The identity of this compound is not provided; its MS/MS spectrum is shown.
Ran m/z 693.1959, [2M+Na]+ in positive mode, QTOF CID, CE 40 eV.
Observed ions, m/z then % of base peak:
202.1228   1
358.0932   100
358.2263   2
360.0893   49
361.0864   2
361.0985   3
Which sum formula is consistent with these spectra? C16H18ClN3O3. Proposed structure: O=C(CNC(=O)C1CC1)Nc1ccc(C(=O)NC2CC2)c(Cl)c1.
